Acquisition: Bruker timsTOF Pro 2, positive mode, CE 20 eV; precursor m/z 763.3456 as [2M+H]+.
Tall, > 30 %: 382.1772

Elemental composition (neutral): C21H23N3O4. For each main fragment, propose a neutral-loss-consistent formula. 382.1772 C21H24N3O4+. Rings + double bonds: 12.
